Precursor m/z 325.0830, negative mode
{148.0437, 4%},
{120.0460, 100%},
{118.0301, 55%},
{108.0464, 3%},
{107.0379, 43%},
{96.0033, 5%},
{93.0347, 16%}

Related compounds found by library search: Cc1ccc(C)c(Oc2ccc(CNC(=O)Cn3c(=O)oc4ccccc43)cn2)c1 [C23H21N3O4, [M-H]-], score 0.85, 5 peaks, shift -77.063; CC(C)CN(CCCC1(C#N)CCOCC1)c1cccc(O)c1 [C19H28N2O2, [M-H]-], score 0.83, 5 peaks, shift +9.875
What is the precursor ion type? [M-H]-
MONOISOTOPIC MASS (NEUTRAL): 326.0901
Formulas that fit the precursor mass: C15H16F2N2O2S (+0.7 ppm), C10H20ClN4O4P (-2.4 ppm), C8H13F3N8OS (+5.4 ppm), C13H20ClFO6 (-9.1 ppm); 80 CHNOPSFCl formulas within 10 ppm
What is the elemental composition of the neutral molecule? C15H16F2N2O2S
Which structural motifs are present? amide, aniline nitrogen, benzene ring, thiophene
Proposed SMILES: O=C(CNc1ccccc1OC(F)F)NCCc1cccs1
Assigned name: 2-{[2-(difluoromethoxy)phenyl]amino}-N-[2-(thiophen-2-yl)ethyl]acetamide
Instrument: Bruker timsTOF Pro 2
Energy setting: 60 eV
Collision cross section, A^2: 173.0
